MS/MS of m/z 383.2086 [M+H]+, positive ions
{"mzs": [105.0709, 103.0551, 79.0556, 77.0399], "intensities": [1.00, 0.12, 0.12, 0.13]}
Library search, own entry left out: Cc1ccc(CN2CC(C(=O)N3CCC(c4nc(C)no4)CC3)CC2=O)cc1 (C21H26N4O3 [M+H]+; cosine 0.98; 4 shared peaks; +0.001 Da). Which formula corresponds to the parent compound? C21H26N4O3. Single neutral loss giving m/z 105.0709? C13H18N4O3. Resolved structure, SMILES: Cc1ccccc1CN1CCOC(c2noc(C(C)c3c(C)noc3C)n2)C1. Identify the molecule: 2-{5-[1-(3,5-dimethyl-1,2-oxazol-4-yl)ethyl]-1,2,4-oxadiazol-3-yl}-4-[(2-methylphenyl)methyl]morpholine. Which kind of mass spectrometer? Bruker timsTOF Pro 2. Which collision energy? 60 eV. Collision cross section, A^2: 200.0.
